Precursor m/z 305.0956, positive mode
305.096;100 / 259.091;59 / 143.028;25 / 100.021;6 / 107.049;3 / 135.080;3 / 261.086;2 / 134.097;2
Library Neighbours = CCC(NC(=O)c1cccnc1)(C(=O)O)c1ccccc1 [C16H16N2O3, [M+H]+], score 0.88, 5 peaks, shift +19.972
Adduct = [M+H]+
Neutral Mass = 304.0882
Candidate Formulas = C15H16N2O3S (+0.5 ppm), C13H18FO5P (+2.4 ppm), C15H14ClFN4 (-2.6 ppm), C10H22FO5PS (-8.7 ppm), C11H12N8OS (+9.4 ppm); 60 CHNOPSFCl formulas within 10 ppm
Formula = C15H16N2O3S
Groups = carboxylic acid, amide, benzene ring, thiazole
Smiles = CCC(NC(=O)c1scnc1C)(C(=O)O)c1ccccc1
Instrument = Bruker timsTOF Pro 2
Collision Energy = 20 eV
Ccs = 172.0
